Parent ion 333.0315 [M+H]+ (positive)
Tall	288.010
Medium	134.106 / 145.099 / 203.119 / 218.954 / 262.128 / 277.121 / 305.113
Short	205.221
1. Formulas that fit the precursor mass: C12H13ClN2O5S (+2.6 ppm), C15H10Cl2N4O (+3.2 ppm), C10H4N8O6 (-3.5 ppm), C9H15F2N2O3PS2 (+3.8 ppm), C11H13F4O3PS (-5.1 ppm); 116 CHNOPSFCl formulas within 10 ppm
2. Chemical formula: C12H13ClN2O5S
3. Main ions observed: 288.010 C11H11ClNO4S+; 218.954 C7H4ClO4S+
4. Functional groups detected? carboxylic acid; amide; sulfonamide; benzene ring; pyrrolidine; aryl chloride
5. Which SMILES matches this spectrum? NC(=O)C1CCCN1S(=O)(=O)c1ccc(C(=O)O)c(Cl)c1
6. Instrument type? Bruker timsTOF Pro 2
7. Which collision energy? 20 eV
8. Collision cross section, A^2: 181.2
